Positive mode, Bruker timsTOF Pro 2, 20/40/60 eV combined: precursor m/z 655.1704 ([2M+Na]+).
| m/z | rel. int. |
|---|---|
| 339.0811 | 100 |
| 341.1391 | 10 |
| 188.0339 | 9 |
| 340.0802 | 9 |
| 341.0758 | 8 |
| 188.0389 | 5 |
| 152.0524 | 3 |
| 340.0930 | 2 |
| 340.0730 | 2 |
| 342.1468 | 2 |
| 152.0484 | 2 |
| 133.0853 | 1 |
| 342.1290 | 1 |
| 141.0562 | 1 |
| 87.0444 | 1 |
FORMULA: C13H20N2O3S2
PRECURSOR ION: C26H40N4NaO6S4+
SMILES: Cc1nc2c(s1)C(N(C)C(=O)C(C)S(C)(=O)=O)CCC2
NAME: 2-methanesulfonyl-N-methyl-N-(2-methyl-4,5,6,7-tetrahydro-1,3-benzothiazol-7-yl)propanamide
